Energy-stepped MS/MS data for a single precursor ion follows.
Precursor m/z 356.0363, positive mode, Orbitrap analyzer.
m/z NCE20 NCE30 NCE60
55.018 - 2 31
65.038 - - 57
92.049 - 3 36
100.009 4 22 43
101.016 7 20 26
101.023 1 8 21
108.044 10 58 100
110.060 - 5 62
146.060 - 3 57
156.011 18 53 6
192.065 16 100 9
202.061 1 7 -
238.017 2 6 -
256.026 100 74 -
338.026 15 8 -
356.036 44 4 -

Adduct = [M+H]+
Formula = C13H13N3O5S2
Name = succinylsulfathiazole
Smiles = O=C(O)CCC(=O)Nc1ccc(S(=O)(=O)Nc2nccs2)cc1
